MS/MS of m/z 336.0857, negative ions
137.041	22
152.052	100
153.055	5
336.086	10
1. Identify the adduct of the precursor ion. [M-H]-
2. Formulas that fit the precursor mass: C17H14F3NO3 (+1.2 ppm), C12H23ClF3NS2 (+5.1 ppm), C15H14ClF2N5 (+7.1 ppm), C10H17F2N7S2 (-7.5 ppm); 82 CHNOPSFCl formulas within 10 ppm
3. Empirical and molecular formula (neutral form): C17H14F3NO3
4. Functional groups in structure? carboxylic acid, amide, benzene ring, aryl fluoride
5. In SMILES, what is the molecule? Cc1cc(F)cc(C(=O)NC(CC(=O)O)c2ccc(F)cc2F)c1
6. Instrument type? Bruker timsTOF Pro 2
7. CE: 20 eV
8. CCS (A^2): 189.5
